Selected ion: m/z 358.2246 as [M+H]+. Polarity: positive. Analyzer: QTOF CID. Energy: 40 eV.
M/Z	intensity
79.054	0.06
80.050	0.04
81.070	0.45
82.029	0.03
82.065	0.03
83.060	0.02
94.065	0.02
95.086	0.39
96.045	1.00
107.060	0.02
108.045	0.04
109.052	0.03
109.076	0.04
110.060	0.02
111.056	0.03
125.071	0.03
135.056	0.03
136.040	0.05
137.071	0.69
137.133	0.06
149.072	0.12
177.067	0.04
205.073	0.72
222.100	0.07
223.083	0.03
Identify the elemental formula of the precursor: C19H28N5O2+
Q: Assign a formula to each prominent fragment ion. 205.073 C9H9N4O2+; 96.045 C5H6NO+; 81.070 C6H9+
Q: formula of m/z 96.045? C5H6NO+
What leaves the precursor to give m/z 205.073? C10H19N
Assigned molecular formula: C19H27N5O2
RDBE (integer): 9
Q: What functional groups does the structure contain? amide
Deduced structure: Cc1c(C(=O)NC2CCC3CCCCC3C2)nnn1Cc1cc(C)no1
